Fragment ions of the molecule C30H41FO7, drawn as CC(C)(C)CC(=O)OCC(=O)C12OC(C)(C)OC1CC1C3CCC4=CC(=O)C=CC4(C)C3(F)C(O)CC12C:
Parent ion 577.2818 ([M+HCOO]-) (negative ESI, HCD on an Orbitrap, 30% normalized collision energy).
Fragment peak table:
44.9978|52  115.0760|31  357.1495|100  511.2678|5
